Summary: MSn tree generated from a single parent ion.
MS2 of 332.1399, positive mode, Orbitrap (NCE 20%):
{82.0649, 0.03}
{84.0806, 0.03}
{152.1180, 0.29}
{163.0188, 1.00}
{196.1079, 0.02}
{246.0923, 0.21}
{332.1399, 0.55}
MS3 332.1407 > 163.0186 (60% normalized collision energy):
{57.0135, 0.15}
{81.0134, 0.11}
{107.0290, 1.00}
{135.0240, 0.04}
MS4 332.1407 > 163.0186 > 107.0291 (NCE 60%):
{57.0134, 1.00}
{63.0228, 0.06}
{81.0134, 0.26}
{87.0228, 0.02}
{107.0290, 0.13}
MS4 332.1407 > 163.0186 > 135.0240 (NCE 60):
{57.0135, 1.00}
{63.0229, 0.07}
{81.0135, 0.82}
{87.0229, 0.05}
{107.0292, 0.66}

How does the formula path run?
C17H19FN3O3+ -(C8H15N3O)-> C9H4FO2+ -(C2O2)-> C7H4F+
C17H19FN3O3+ -(C8H15N3O)-> C9H4FO2+ -(CO)-> C8H4FO+
So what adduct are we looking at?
[M+H]+
Give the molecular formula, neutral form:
C17H18FN3O3
SMILES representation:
O=C(c1cc(F)cc2ccoc12)N1CCC(N2CCNC2=O)CC1
